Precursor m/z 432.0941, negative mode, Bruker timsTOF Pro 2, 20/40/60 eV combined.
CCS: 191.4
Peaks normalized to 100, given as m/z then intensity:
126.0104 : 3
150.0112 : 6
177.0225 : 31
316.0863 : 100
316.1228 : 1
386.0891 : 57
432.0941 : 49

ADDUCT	[M+HCOO]-
NEUTRAL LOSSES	CH2O2 (formic acid from the adduct) to 386.0891
FORMULA	C17H17ClF3N3O2
SMILES	C(F)(F)(F)C1(O)CCCN(C(=O)c2cnn(-c3cccc(Cl)c3)c2)CC1
NAME	1-[1-(3-chlorophenyl)-1H-pyrazole-4-carbonyl]-4-(trifluoromethyl)azepan-4-ol
